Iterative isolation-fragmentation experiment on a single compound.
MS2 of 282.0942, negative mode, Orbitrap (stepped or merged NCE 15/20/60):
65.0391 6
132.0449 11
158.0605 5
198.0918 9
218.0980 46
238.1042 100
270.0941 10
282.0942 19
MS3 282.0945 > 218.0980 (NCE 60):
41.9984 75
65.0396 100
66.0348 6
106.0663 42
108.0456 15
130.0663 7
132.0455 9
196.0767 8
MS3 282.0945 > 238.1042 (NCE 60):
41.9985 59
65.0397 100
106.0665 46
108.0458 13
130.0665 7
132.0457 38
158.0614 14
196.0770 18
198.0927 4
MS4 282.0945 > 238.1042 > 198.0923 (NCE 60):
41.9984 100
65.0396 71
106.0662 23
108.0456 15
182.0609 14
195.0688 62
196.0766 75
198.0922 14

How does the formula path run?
C14H14F2NO3- -(CHFO2)-> C13H13FNO-
C14H14F2NO3- -(CO2)-> C13H14F2NO- -(F2H2)-> C13H12NO-
Q: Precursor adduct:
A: [M-H]-
Q: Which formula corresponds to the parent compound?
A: C14H15F2NO3
Q: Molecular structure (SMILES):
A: CC(F)(F)C1(C(=O)Nc2cccc(CC(=O)O)c2)CC1
